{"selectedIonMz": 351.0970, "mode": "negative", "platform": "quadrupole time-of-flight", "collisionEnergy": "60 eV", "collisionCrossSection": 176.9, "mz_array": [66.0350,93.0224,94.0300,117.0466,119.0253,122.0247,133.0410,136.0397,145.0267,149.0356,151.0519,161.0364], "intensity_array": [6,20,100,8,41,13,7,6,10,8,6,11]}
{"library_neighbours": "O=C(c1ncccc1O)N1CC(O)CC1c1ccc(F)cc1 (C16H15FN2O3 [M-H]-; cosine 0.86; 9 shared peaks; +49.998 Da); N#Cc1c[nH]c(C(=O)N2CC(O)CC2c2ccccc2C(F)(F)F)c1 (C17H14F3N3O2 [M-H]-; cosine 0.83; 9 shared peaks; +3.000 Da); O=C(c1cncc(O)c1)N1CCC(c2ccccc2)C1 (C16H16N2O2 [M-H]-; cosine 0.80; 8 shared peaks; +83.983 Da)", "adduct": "[M-H]-", "neutral_mass": "352.1035", "candidate_formulas": "C13H17N6O4P (-1.7 ppm), C17H15F3N2O3 (+2.3 ppm), C10H12F4N8O2 (+6.7 ppm), C17H21ClN2O2S (+8.7 ppm); 106 CHNOPSFCl formulas within 10 ppm", "formula": "C17H15F3N2O3", "fragments": "119.0253 C6H3N2O-; 94.0300 C5H4NO-; 93.0224 C5H3NO-", "smiles": "C(=O)(c1ncccc1O)N1CC(O)CC1c1ccc(C(F)(F)F)cc1", "name": "2-{4-hydroxy-2-[4-(trifluoromethyl)phenyl]pyrrolidine-1-carbonyl}pyridin-3-ol"}
